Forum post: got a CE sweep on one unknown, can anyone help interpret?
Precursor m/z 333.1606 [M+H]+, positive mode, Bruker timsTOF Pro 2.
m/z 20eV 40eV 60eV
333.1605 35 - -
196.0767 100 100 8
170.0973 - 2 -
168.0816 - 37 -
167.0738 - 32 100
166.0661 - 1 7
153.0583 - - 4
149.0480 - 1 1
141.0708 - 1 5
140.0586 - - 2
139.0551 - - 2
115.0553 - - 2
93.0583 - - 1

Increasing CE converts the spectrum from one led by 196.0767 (C13H10NO+) to one led by 167.0738 (C12H9N+).
Question: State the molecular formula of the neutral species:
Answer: C21H20N2O2
Question: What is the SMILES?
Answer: COc1ccc(C)cc1NC(=O)c1cccc(-c2ccccn2)c1C
Question: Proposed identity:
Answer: N-(2-methoxy-5-methylphenyl)-2-methyl-3-(pyridin-2-yl)benzamide
